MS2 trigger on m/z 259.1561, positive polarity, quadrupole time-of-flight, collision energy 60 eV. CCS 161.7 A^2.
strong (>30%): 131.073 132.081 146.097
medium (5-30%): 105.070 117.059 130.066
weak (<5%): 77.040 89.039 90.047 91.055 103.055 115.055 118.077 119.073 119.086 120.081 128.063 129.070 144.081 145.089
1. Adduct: [M+H]+
2. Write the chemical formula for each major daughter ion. 146.097 C10H12N+; 132.081 C9H10N+; 131.073 C9H9N+
3. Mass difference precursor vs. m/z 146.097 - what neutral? C4H7N3O
4. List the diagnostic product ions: 91.055 = benzyl/tropylium
5. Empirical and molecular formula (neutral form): C14H18N4O
6. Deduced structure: n1c(CN2CCCc3cc(C)ccc32)[nH]c(=O)n1C
